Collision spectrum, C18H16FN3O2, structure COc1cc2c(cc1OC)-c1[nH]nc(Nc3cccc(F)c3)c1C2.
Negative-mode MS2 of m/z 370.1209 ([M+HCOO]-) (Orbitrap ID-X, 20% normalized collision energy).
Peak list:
44.998,"6"
309.091,"8"
324.114,"100" [C18H15FN3O2-]
